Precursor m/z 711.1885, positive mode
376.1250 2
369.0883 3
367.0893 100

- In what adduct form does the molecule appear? [2M+Na]+
- Exact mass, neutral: 344.0995
- Which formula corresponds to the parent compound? C18H17FN2O2S
- Instrument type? Bruker timsTOF Pro 2
- Energy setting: 40 eV
- Collision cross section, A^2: 249.4
